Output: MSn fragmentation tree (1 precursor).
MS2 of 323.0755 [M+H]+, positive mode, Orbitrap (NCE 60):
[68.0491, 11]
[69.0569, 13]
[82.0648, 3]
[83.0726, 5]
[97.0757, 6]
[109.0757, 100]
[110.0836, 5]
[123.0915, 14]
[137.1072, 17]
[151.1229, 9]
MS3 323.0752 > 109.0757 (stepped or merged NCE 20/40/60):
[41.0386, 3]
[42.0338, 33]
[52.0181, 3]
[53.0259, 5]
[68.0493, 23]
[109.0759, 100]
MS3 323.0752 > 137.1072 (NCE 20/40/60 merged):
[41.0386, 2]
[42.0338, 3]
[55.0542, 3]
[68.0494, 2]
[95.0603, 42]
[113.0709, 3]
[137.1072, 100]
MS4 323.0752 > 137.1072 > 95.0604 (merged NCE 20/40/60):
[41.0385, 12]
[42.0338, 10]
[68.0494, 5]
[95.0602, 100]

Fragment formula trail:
C15H20BrN2O+ -(C9H11BrO)-> C6H9N2+
C15H20BrN2O+ -(C7H7BrO)-> C8H13N2+ -(C3H6)-> C5H7N2+
Formula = C15H19BrN2O
Smiles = Cc1n[nH]c(C)c1CCCCOc1ccc(Br)cc1
Name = 4-[4-(4-bromophenoxy)butyl]-3,5-dimethyl-1H-pyrazole
